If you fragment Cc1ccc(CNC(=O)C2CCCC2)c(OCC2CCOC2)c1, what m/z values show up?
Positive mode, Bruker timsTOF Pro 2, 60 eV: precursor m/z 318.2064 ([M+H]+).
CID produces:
Mass | 77.039 | 79.055 | 83.049 | 91.055 | 105.071 | 107.086 | 115.055 | 128.063 | 129.071 | 133.102 | 135.081 | 146.074 | 157.066 | 159.081 | 171.081 | 172.089
rel_int | 31 | 47 | 30 | 100 | 99 | 26 | 24 | 26 | 49 | 23 | 83 | 37 | 49 | 19 | 27 | 41
ann | C6H5+ | C6H7+ | C5H7O+ | C7H7+ | C8H9+ | C8H11+ | C9H7+ | C10H8+ | C10H9+ | C10H13+ | C9H11O+ | C10H10O+ | C11H9O+ | C11H11O+ | C12H11O+ | C12H12O+
